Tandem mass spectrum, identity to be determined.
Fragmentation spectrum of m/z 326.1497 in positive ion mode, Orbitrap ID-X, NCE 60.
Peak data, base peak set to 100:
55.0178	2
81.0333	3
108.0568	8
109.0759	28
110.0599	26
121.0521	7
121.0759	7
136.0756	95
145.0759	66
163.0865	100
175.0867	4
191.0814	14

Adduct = [M+H]+
Neutral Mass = 325.1426
Precursor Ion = C18H20N3O3+
Fragments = 163.0865 C9H11N2O+; 145.0759 C9H9N2+; 136.0756 C8H10NO+
Formula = C18H19N3O3
Rdbe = 11
Groups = amide; lactam; methoxy; benzene ring; pyridine
Smiles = COc1ccc(N2CC(C(=O)Nc3cc(C)ccn3)CC2=O)cc1
